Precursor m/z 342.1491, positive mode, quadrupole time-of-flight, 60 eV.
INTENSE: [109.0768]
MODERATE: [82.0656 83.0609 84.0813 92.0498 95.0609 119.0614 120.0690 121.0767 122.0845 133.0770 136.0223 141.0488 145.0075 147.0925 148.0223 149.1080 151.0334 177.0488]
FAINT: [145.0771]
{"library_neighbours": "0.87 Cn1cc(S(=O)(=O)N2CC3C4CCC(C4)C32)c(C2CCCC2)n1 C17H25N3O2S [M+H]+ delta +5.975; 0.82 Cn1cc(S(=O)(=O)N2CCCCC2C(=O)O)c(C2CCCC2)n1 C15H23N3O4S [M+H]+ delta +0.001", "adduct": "[M+H]+", "neutral_mass": "341.1409", "formula": "C15H23N3O4S", "fragments": "151.0334 C7H7N2S+, 145.0075 C4H5N2O2S+, 141.0488 C6H9N2S+, 133.0770 C8H9N2+, 121.0767 C7H9N2+, 109.0768 C6H9N2+, 95.0609 C5H7N2+, 82.0656 C5H8N+", "groups": "carboxylic acid, sulfonamide, piperidine, pyrazole", "smiles": "O=S(=O)(c1cn(C)nc1C1CCCC1)N1CCCC(C(=O)O)C1"}
